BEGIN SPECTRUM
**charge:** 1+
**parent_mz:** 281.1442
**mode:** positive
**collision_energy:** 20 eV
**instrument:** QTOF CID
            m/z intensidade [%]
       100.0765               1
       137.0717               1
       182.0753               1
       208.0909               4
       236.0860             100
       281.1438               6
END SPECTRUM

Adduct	[M+H]+
Formula	C13H20N4OS
Smiles	CC(Sc1nnc(C2CC2)n1C1CC1)C(=O)N(C)C
